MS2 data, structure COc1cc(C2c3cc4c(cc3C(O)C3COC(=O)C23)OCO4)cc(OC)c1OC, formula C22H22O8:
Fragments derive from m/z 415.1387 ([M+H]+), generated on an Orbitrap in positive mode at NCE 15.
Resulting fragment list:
strong (>30%): 185.0593 [C12H9O2+] 229.0493 [C13H9O4+]
medium (5-30%): 119.0852 247.0597 [C13H11O5+]
weak (<5%): 169.0853 [C9H13O3+]
